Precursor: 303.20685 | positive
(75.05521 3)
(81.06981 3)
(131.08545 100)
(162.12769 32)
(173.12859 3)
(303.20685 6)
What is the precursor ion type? [M+H]+
Formula: C18H26N2O2
Q: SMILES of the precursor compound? C1CC(O)CCC1NC(=O)N(C)C1CCc2ccccc2C1
MS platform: Orbitrap ID-X
Energy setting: NCE 30%
